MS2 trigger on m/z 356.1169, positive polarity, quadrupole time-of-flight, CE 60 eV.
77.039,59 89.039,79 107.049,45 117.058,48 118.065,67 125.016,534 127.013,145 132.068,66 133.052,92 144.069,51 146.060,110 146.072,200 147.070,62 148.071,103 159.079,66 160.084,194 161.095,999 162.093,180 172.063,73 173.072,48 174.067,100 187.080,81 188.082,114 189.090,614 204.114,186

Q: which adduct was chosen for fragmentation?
[M+H]+
Neutral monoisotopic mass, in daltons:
355.1088
Best-fit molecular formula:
C19H18ClN3O2
Q: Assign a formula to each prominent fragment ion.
204.114 C11H14N3O+, 188.082 C10H10N3O+, 144.069 C9H8N2+, 125.016 C7H6Cl+, 118.065 C8H8N+, 117.058 C8H7N+, 89.039 C7H5+, 77.039 C6H5+
Candidate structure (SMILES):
COc1cccc(-c2cc(NC(=O)Cc3ccc(Cl)cc3)n(C)n2)c1
Identify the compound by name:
2-(4-chlorophenyl)-N-[3-(3-methoxyphenyl)-1-methyl-1H-pyrazol-5-yl]acetamide
